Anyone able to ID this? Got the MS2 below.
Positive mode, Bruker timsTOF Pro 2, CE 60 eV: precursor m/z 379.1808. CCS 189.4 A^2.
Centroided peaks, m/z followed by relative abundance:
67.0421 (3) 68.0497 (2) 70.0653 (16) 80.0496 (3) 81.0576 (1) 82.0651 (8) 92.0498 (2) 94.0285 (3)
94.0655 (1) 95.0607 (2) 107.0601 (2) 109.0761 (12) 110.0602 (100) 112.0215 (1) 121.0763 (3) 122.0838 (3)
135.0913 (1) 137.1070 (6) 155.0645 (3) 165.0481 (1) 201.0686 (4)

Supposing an [M+H]+ ion, M works out to 379.1808 - 1.0073 = 378.1735 Da.
Elemental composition C18H26N4O3S (+2.5 ppm, RDBE 8), picked from 78 formulas within 10 ppm.
Diagnostic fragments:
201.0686 C8H13N2O2S+, loss of C10H14N2O
137.1070 C8H13N2+, loss of C10H14N2O3S
122.0838 C7H10N2+, loss of C11H17N2O3S
110.0602 C6H8NO+, loss of C12H19N3O2S
109.0761 C6H9N2+, loss of C12H18N2O3S
82.0651 C5H8N+, loss of C13H19N3O3S
80.0496 C5H6N+, loss of C13H21N3O3S
70.0653 C4H8N+, loss of C14H19N3O3S; pyrrolinium (proline/pyrrolidine immonium)
67.0421 C4H5N+, loss of C14H22N3O3S
Cleaved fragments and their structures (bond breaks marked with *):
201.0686 *S(=O)(=O)c1c(CC)nn(C)c1CC
137.1070 *c1c(CC)nn(C)c1CC
110.0602 *Oc1cccnc1C
80.0496 *c1cccnc1*
Assigned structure CCc1nn(C)c(CC)c1S(=O)(=O)N1CCC(Oc2cccnc2C)C1; molecular formula C18H26N4O3S.
